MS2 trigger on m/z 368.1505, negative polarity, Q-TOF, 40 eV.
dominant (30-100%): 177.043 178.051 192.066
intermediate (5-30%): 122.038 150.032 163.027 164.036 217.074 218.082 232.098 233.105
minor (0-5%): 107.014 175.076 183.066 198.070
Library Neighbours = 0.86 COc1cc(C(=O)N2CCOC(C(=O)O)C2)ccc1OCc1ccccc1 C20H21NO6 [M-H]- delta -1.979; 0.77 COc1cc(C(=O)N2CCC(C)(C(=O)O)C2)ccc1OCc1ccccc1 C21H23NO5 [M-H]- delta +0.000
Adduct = [M-H]-
Formula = C21H23NO5
Fragments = 233.105 C13H15NO3-, 232.098 C13H14NO3-, 217.074 C12H11NO3-, 192.066 C10H10NO3-, 178.051 C9H8NO3-, 177.043 C9H7NO3-, 163.027 C8H5NO3-, 150.032 C8H6O3-
Smiles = COc1cc(C(=O)N2CCCC(C(=O)O)C2)ccc1OCc1ccccc1
